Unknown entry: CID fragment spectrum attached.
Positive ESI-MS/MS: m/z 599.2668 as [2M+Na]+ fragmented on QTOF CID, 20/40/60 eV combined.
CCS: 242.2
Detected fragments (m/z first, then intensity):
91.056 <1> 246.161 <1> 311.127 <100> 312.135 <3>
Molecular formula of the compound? C15H17FN4O. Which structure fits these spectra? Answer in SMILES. CC1CCN(C(=O)c2cnn(-c3ccccc3F)c2N)C1.
